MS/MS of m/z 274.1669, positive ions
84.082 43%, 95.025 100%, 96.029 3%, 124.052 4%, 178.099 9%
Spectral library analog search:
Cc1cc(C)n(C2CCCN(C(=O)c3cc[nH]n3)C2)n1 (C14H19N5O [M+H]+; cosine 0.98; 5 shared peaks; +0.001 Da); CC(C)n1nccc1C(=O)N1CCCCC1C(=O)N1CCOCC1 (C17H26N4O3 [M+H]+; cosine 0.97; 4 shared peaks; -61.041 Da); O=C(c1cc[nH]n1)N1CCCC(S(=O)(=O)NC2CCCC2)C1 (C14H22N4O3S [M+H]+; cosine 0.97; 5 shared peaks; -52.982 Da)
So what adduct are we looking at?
[M+H]+
Formulas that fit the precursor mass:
C14H19N5O (+2.4 ppm), C13H24ClN3O (-4.3 ppm), C8H21F2N5O3 (-5.9 ppm), C9H19F4N5 (+7.2 ppm); 10 CHNOPSFCl formulas within 10 ppm
Based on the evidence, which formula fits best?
C14H19N5O
Write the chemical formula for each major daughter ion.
178.099 C9H12N3O+; 124.052 C5H6N3O+; 95.025 C4H3N2O+; 84.082 C5H10N+
Which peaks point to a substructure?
84.082 = tetrahydropyridinium (piperidine type)
Can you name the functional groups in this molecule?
amide, piperidine, imidazole, pyrazole
Resolved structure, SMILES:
CCc1nccn1C1CCCN(C(=O)c2cc[nH]n2)C1
Instrument:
Bruker timsTOF Pro 2
CE:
40 eV
CCS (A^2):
163.0
